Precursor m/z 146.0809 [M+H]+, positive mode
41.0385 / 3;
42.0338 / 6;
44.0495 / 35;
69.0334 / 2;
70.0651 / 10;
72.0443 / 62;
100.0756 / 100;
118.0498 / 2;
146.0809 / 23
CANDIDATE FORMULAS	C6H11NO3 (-1.9 ppm)
FORMULA	C6H11NO3
FRAGMENTS	100.0756 C5H10NO+, 72.0443 C3H6NO+, 70.0651 C4H8N+, 44.0495 C2H6N+, 42.0338 C2H4N+
SMILES	CNC1(C(=O)O)CCOC1
INSTRUMENT	Orbitrap ID-X, MSn scans merged into one pseudo-MS2
COLLISION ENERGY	stepped or merged NCE 20/30/40/60
